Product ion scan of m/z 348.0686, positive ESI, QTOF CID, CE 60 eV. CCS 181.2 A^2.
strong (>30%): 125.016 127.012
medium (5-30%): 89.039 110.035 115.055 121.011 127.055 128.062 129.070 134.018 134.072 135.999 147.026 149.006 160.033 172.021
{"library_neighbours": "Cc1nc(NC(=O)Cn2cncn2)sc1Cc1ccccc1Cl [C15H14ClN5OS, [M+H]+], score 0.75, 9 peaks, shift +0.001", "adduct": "[M+H]+", "formula": "C15H14ClN5OS", "diagnostic_ions": "125.016 = chlorobenzyl", "smiles": "n1c(NC(=O)c2n[nH]nc2C)sc(Cc2ccccc2Cl)c1C"}
